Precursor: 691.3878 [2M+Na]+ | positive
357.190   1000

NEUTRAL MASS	334.2005
FORMULA	C17H26N4O3
INSTRUMENT	Bruker timsTOF Pro 2
COLLISION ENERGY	40 eV
CCS	259.6
